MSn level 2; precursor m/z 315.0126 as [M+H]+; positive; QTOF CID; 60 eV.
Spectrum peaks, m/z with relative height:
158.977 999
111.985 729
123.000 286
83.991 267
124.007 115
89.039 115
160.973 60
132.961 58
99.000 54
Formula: C13H12Cl2N2OS
Rdbe: 8
Groups: amide; benzene ring; thiazole; aryl chloride
Smiles: CC(CNC(=O)c1cscn1)c1c(Cl)cccc1Cl
